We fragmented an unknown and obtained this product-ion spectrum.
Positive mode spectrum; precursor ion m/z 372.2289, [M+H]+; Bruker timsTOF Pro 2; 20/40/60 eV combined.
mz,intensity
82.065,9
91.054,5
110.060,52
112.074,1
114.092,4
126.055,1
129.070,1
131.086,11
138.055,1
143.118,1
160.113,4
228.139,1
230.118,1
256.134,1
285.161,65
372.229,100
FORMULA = C21H29N3O3
SMILES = O=C1CC(C(=O)N2CCCC2c2ccccc2)CN1CCN1CCOCC1
NAME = 1-[2-(morpholin-4-yl)ethyl]-4-(2-phenylpyrrolidine-1-carbonyl)pyrrolidin-2-one
